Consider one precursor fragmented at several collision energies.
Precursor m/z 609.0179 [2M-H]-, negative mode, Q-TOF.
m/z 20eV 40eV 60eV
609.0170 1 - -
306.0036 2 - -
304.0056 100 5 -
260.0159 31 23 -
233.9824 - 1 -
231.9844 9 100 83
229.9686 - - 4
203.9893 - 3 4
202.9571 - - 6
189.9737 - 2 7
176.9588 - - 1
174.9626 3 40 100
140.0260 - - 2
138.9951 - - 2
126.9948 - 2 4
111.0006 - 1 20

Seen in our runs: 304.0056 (C11H11ClNO5S-) tops the low-energy scan, 174.9626 (C6H4ClO2S-) tops the high-energy scan.
Formula	C11H12ClNO5S
Smiles	N1(S(=O)(=O)c2ccc(C(=O)O)c(Cl)c2)CCC1CO
